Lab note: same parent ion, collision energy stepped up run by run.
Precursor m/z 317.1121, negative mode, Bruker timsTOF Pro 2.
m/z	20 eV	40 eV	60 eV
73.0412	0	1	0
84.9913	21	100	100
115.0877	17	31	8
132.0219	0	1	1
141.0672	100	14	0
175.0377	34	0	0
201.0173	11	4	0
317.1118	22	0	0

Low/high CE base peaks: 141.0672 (C6H9N2O2-) / 84.9913 (CF3O-).
State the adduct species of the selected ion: [M-H]-
Peak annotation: 201.0173 C9H4F3O2-, 175.0377 C8H6F3O-, 141.0672 C6H9N2O2-, 115.0877 C5H11N2O-, 84.9913 CF3O-
What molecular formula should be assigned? C14H17F3N2O3
What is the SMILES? CC(C)NC(=O)CNC(=O)Cc1ccc(OC(F)(F)F)cc1
